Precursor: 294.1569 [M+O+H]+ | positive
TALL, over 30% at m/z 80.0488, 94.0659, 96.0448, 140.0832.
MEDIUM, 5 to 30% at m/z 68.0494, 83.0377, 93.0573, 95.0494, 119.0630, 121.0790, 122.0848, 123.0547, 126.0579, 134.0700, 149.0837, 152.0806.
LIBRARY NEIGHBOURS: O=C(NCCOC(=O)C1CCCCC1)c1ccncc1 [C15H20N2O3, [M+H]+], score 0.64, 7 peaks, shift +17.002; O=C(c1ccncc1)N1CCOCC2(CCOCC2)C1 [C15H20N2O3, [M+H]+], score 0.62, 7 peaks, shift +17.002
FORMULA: C13H19N5O2
FRAGMENTS: 140.0832 C6H10N3O+; 96.0448 C5H6NO+; 94.0659 C6H8N+
SMILES: COC1CN(Cc2cc(C)no2)CC1c1cn(C)nn1
INSTRUMENT: Bruker timsTOF Pro 2
COLLISION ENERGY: 40 eV
CCS: 166.3
